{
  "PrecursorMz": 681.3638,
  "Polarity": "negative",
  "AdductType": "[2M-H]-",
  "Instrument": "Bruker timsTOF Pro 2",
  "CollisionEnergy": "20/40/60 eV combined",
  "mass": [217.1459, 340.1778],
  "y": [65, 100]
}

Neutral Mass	341.1852
Formula	C18H23N5O2
Smiles	Cc1cc(CC(=O)N2CC(c3nc(C4CC4)n[nH]3)C(C3CC3)C2)no1
